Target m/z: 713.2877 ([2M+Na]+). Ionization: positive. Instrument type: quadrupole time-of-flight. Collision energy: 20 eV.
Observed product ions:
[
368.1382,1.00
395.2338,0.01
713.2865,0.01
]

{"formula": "C18H20FN3O3", "fragments": "368.1382 C18H20FN3NaO3+"}
